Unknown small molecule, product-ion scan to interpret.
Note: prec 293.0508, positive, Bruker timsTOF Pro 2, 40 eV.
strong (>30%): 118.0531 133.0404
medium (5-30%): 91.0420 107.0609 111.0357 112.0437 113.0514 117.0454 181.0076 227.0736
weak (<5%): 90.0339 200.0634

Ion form [M+H]+; neutral M computed as 293.0508 - 1.0073 = 292.0435.
Elemental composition C12H9FN4O2S (+1.7 ppm, RDBE 10), picked from 61 formulas within 10 ppm.
Reading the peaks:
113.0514 C5H6FN2+, loss of C7H4N2O2S
111.0357 C5H4FN2+, loss of C7H6N2O2S
Substructure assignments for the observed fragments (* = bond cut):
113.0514 *Nc1ccc(F)cn1
111.0357 *Nc1ccc(F)cn1
Formula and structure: C12H9FN4O2S; c1cc(F)cnc1NS(=O)(=O)c1c[nH]c2ncccc12
